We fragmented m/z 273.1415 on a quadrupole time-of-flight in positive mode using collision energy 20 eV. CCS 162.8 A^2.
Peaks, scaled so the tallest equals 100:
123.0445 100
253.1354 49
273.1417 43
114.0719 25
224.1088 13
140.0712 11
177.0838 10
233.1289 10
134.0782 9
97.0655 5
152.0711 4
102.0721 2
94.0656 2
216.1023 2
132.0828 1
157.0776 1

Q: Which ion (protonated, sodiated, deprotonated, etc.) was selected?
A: [M+H]+
Q: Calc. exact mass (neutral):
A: 272.1336
Q: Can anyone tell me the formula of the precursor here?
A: C13H19F2N2O2+
Q: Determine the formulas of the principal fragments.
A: 253.1354 C13H18FN2O2+, 123.0445 C7H7O2+, 114.0719 C6H9FN+
Q: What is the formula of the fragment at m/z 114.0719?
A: C6H9FN+
Q: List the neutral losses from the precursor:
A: FH (hydrogen fluoride) to 253.1354
Q: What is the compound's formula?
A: C13H18F2N2O2
Q: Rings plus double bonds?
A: 5
Q: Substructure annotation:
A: amide; secondary amine; piperidine; furan
Q: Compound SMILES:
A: Cc1cc(C)c(C(=O)NCC2CCNCC2(F)F)o1
